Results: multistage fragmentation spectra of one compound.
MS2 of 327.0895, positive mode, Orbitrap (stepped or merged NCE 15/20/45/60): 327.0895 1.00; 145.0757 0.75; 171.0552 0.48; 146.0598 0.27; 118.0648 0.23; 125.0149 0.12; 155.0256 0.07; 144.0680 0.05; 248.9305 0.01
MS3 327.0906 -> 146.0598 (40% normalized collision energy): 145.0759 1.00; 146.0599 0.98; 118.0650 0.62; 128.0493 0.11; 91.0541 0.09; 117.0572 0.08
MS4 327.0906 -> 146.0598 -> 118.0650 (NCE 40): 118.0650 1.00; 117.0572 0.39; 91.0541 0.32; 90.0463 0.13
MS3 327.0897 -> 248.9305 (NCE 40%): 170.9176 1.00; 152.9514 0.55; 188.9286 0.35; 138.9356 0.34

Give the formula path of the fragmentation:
C18H16ClN2O2+ -(C9H8ClNO)-> C9H8NO+ -(CO)-> C8H8N+
1. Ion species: [M+H]+
2. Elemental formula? C18H15ClN2O2
3. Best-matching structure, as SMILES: COc1ccc(Cl)cc1CC(=O)Nc1cncc2ccccc12
